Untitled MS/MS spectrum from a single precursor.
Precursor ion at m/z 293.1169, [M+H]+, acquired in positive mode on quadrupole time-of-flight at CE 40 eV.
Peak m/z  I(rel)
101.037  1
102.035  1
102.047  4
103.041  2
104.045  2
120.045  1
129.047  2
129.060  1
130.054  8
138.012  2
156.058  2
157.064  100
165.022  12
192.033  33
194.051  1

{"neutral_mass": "292.1091", "formula": "C14H17ClN4O", "rdbe": "8", "name": "2-(1-{[4-chloro-2-(1H-1,2,4-triazol-1-yl)phenyl]methyl}azetidin-3-yl)ethan-1-ol", "smiles": "OCCC1CN(Cc2ccc(Cl)cc2-n2cncn2)C1"}
